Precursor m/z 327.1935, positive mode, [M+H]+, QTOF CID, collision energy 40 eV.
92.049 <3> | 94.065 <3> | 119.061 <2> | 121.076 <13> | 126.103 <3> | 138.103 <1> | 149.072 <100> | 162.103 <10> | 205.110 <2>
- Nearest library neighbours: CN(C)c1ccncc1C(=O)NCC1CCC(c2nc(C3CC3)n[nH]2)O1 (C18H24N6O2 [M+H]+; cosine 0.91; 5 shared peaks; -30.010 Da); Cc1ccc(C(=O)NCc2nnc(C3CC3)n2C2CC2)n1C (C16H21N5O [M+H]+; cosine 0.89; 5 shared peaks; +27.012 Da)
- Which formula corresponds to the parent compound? C17H22N6O
- Can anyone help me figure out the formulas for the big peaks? 162.103 C9H12N3+, 149.072 C8H9N2O+, 121.076 C7H9N2+
- What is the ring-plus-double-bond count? 10
- Propose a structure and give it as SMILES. c1cc(N(C)C)c(C(=O)NCC2CCCN2c2cccnn2)cn1
